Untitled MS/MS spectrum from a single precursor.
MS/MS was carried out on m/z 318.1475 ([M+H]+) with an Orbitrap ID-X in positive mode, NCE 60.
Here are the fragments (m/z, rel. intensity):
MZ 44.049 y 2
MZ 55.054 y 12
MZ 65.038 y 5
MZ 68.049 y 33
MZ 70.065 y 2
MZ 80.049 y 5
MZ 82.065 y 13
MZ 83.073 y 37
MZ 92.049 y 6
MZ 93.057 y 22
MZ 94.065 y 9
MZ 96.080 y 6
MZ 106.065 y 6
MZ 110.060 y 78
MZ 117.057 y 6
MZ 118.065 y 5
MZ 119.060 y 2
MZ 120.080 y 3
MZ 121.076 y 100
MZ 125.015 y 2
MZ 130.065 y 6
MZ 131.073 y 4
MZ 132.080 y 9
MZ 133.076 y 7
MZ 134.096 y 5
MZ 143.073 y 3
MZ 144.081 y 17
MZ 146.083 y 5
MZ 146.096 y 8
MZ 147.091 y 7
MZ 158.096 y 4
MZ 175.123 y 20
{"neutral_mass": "317.1407", "precursor_ion": "C16H21ClN5+", "fragments": "121.076 C7H9N2+; 83.073 C5H9N+; 68.049 C4H6N+", "formula": "C16H20ClN5", "rdbe": "9", "name": "5-chloro-N-methyl-N-{1-[(pyridin-2-yl)methyl]piperidin-4-yl}pyrimidin-2-amine", "smiles": "C1CC(N(C)c2ncc(Cl)cn2)CCN1Cc1ccccn1"}
